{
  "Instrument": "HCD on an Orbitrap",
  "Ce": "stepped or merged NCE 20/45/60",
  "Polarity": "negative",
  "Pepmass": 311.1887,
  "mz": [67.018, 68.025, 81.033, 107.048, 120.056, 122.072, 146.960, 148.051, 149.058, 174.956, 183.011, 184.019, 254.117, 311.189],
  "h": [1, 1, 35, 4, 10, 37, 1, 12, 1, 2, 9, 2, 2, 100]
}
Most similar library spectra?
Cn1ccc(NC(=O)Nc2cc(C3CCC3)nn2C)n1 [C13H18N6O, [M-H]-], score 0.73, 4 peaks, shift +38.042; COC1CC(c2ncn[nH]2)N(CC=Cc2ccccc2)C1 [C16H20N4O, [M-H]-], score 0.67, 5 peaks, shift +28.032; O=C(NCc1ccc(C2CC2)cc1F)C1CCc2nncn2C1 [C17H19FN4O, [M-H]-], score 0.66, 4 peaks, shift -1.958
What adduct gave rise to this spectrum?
[M-H]-
What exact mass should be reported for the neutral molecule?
312.1950
Write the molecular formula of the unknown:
C18H24N4O
Which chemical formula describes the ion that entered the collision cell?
C18H23N4O-
Assigned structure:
CC(C)CC(NC(=O)C1CCn2ncnc2C1)c1ccccc1
